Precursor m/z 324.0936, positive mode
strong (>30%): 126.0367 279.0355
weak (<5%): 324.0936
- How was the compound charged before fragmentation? [M+H]+
- Monoisotopic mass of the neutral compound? 323.0859
- Composition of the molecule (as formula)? C15H18ClN3OS
- Fragment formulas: 279.0355 C13H12ClN2OS+, 126.0367 C6H8NS+
- Name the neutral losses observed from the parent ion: C2H7N (dimethylamine or ethylamine) to 279.0355
- Compute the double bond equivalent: 8
- Inferred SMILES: CN(C)C(CNC(=O)Nc1ccc(Cl)cc1)c1cccs1
- MS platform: Orbitrap ID-X
- CE: NCE 20%
